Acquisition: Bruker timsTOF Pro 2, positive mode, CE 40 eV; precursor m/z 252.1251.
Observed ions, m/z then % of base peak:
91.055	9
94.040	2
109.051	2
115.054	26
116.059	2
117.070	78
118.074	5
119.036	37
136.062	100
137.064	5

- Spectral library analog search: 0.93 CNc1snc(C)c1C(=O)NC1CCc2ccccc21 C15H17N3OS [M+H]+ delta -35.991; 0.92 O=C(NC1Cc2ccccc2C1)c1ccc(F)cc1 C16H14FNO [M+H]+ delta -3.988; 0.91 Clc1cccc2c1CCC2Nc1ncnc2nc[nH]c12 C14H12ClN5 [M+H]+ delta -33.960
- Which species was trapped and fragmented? [M+H]+
- Mass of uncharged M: 251.1171
- Composition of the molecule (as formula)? C14H13N5
- MS2 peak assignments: 136.062 C5H6N5+, 119.036 C5H3N4+, 117.070 C9H9+, 115.054 C9H7+, 91.055 C7H7+
- What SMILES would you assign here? c1ccc2c(c1)CCC2Nc1ncnc2nc[nH]c12
